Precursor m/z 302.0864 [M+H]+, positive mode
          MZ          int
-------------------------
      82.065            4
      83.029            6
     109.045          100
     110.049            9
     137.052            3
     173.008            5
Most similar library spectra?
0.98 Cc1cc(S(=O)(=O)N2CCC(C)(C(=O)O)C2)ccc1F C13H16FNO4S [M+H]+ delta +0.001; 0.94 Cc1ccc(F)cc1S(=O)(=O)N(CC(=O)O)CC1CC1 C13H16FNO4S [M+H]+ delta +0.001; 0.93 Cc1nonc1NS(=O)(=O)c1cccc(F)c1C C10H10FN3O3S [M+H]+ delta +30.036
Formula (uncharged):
C13H16FNO4S
Annotate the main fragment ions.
173.008 C7H6FO2S+; 137.052 C4H11NO2S+; 109.045 C7H6F+; 82.065 C5H8N+
Substructure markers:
109.045 = fluorobenzyl
Q: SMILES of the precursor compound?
Cc1cc(F)cc(S(=O)(=O)N2CC(C)C(C(=O)O)C2)c1
MS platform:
Bruker timsTOF Pro 2
Energy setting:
40 eV
Collision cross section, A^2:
162.2
